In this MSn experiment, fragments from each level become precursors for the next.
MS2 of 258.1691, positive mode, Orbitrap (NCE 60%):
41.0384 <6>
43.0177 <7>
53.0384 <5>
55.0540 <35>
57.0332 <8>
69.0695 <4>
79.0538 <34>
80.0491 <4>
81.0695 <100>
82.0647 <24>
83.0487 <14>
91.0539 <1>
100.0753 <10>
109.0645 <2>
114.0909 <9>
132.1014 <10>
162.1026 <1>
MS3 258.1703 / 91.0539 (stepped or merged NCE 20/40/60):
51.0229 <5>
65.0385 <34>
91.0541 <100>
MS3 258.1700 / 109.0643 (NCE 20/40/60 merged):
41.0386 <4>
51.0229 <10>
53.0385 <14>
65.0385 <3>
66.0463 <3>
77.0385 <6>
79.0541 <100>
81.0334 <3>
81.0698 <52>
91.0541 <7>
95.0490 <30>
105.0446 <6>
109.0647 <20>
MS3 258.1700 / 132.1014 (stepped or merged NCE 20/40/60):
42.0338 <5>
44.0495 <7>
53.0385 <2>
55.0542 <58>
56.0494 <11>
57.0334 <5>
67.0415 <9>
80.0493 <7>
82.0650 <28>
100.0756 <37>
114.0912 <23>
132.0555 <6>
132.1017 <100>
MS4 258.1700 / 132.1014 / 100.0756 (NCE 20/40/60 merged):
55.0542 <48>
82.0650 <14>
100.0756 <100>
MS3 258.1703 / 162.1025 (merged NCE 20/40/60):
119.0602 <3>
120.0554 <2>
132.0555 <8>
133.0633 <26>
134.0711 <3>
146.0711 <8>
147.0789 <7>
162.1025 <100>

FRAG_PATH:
C13H24NO4+, minus C6H17NO4 gives C7H7+
C13H24NO4+, minus C6H15NO3 gives C7H9O+
C13H24NO4+, minus C7H10O2 gives C6H14NO2+, minus CH4O gives C5H10NO+
- Precursor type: [M+H]+
- Give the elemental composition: C13H23NO4
- Structure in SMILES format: COC1CC(CO)N(C(=O)C2CCCOCC2)C1
